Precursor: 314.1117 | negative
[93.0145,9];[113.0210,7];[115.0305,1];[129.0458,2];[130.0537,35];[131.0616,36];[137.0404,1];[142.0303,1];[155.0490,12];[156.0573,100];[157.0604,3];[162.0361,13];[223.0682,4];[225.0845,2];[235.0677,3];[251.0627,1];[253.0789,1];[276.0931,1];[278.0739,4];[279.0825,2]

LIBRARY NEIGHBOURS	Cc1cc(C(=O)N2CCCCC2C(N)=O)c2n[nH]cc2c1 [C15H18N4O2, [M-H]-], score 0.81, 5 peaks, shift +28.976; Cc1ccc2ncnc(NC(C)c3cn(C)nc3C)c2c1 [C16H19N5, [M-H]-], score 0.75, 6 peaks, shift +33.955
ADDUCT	[M-H]-
NEUTRAL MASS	315.1183
FORMULA	C17H15F2N3O
GROUPS	amide; benzene ring; pyridine; imidazole; aryl fluoride
SMILES	Cc1c(C(=O)NC(C)c2ccc(F)cc2F)ccc2cncn12
INSTRUMENT	Bruker timsTOF Pro 2
COLLISION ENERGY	40 eV
CCS	174.5
